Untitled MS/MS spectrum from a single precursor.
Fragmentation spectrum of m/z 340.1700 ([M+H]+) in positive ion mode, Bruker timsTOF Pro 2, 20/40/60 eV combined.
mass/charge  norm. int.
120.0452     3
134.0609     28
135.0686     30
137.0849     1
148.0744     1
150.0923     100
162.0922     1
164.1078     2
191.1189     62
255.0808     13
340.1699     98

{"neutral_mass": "339.1617", "precursor_ion": "C16H26N3O3S+", "fragments": "255.0808 C11H15N2O3S+; 191.1189 C11H15N2O+; 150.0923 C9H12NO+; 135.0686 C8H9NO+; 134.0609 C8H8NO+", "neutral_losses": "C5H11N (piperidine) to 255.0808", "formula": "C16H25N3O3S", "rdbe": "6", "groups": "methoxy; aniline nitrogen; sulfonamide; benzene ring; piperidine; piperazine", "smiles": "COc1ccccc1N1CCN(S(=O)(=O)N2CCCCC2)CC1"}
